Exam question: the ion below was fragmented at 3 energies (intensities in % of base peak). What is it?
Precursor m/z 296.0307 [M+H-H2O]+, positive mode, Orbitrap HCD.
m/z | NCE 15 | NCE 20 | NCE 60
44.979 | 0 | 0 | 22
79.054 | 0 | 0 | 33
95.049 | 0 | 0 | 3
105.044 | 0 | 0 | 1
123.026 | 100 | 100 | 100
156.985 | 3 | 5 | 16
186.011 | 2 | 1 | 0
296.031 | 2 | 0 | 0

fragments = 156.985 C7H3ClFO+, 123.026 C7H7S+
formula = C14H13ClFNO2S
smiles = O=C(NCCC(O)c1cccs1)c1c(F)cccc1Cl
